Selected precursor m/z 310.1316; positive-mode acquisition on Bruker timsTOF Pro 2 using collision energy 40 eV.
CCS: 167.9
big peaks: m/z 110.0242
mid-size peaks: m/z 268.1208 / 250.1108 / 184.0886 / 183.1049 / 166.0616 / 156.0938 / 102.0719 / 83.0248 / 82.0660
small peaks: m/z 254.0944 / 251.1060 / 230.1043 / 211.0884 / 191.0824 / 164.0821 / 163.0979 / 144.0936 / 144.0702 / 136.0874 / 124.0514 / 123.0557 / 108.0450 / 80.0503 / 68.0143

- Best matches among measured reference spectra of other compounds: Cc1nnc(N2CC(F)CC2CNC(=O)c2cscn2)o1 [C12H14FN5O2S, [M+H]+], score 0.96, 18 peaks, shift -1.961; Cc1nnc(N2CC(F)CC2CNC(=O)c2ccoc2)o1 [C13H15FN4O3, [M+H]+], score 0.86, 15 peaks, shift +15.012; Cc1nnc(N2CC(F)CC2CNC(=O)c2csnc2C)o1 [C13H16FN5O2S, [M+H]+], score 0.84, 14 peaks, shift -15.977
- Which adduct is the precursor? [M+H]+
- Possible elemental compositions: C13H16FN5O3 (+2.0 ppm), C10H21Cl2N7 (+2.5 ppm), C10H20FN5O3S (-8.9 ppm), C8H14F3N9O (-9.8 ppm); 32 CHNOPSFCl formulas within 10 ppm
- Neutral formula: C13H16FN5O3
- What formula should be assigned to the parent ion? C13H17FN5O3+
- Count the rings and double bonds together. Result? 8
- Structural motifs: amide; pyrrolidine
- Inferred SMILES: Cc1nnc(N2CC(F)CC2CNC(=O)c2ncoc2C)o1
